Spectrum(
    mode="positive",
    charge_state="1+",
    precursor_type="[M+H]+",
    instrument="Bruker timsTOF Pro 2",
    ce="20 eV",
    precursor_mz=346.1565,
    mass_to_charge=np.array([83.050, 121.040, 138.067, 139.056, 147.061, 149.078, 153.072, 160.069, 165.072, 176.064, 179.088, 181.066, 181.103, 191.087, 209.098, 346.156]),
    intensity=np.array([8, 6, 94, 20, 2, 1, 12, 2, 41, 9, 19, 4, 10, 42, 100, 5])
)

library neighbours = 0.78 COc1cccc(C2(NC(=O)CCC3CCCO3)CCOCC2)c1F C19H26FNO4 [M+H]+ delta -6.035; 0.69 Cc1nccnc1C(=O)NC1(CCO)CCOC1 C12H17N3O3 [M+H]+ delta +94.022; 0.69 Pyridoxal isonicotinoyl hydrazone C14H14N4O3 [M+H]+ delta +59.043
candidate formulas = C9H22F2N7O3P (+0.7 ppm), C18H20FN3O3 (+1.0 ppm), C11H28N3O5PS (+1.4 ppm), C13H23F4N3OS (-1.7 ppm); 56 CHNOPSFCl formulas within 10 ppm
formula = C18H20FN3O3
precursor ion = C18H21FN3O3+
smiles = c1(C(=O)NC2(c3cccc(OC)c3F)CCOCC2)ccc(C)nn1
name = N-[4-(2-fluoro-3-methoxyphenyl)oxan-4-yl]-6-methylpyridazine-3-carboxamide
